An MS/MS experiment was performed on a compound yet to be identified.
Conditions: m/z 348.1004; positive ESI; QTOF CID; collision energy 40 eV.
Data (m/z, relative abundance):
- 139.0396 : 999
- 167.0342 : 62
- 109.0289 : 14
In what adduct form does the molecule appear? [M+H]+
Neutral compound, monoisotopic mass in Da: 347.0924
What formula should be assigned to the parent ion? C18H19ClNO4+
Fragment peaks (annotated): 167.0342 C8H7O4+, 139.0396 C7H7O3+
Which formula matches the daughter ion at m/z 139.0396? C7H7O3+
Neutral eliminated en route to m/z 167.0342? C10H12ClN
Predicted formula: C18H18ClNO4
Q: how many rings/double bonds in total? 10
Please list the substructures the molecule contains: amide; benzene ring; aryl chloride
Identify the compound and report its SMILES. Cc1occc(=O)c1OCC(=O)N1CC(C)(C)c2ccc(Cl)cc21
